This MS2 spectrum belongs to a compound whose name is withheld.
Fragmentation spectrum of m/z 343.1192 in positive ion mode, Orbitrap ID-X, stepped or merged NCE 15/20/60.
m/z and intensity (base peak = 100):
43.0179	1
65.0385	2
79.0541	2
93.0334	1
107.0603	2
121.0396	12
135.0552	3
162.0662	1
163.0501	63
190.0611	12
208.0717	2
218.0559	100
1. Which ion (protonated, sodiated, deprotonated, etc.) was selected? [M+H]+
2. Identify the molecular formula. C17H15FN4O3
3. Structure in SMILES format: Fc1ccc(C)cc1NC(=O)Cn1cc(-c2nnc(C)o2)ccc1=O
4. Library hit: N-(2-FLUORO-5-METHYLPHENYL)-2-[5-(5-METHYL-1,3,4-OXADIAZOL-2-YL)-2-OXO-1,2-DIHYDROPYRIDIN-1-YL]ACETAMIDE
